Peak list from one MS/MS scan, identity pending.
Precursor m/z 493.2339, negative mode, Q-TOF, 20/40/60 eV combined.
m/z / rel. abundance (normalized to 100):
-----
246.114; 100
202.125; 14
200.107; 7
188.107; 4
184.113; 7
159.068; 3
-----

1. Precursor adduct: [2M-H]-
2. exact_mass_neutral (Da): 247.1208
3. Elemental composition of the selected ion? C28H33N2O6-
4. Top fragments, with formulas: 246.114 C14H16NO3-; 202.125 C13H16NO-; 200.107 C13H14NO-
5. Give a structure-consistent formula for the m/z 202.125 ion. C13H16NO-
6. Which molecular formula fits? C14H17NO3
7. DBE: 7
8. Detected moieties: carboxylic acid; amide; benzene ring
9. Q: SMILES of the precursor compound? C=CCN(CC(=O)O)C(=O)c1cc(C)cc(C)c1
10. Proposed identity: 2-[1-(3,5-dimethylphenyl)-N-(prop-2-en-1-yl)formamido]acetic acid
